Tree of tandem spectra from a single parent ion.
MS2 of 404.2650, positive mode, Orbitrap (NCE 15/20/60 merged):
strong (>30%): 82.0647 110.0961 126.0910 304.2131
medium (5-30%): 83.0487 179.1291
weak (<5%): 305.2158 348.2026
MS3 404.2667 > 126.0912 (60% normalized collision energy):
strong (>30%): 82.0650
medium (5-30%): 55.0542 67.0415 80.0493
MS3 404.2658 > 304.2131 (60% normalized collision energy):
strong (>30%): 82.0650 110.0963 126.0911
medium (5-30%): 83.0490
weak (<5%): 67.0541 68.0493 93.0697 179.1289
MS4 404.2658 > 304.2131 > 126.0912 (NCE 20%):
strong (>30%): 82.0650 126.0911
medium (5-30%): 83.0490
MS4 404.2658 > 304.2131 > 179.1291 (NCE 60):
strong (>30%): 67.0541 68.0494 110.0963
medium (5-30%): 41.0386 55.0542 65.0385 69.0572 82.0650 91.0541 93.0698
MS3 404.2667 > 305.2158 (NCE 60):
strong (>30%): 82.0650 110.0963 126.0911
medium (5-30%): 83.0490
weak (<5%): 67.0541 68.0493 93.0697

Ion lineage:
C21H34N5O3+ -(C14H22N4O2)-> C7H12NO+
C21H34N5O3+ -(C5H8O2)-> C16H26N5O+ -(C9H14N4)-> C7H12NO+
C21H34N5O3+ -(C5H8O2)-> C16H26N5O+ -(C7H11NO)-> C9H15N4+
ADDUCT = [M+H]+
FORMULA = C21H33N5O3
SMILES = CC(C)(C)OC(=O)N1CCC(CC(=O)N2C3CCC2CC(n2cncn2)C3)CC1
